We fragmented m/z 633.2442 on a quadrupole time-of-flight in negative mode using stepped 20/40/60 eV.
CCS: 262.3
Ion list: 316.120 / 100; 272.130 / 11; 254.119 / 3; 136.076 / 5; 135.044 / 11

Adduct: [2M-H]-
Formula: C17H19NO5
Smiles: CCc1oc(C(=O)Nc2cc(COC)cc(C(=O)O)c2)cc1C
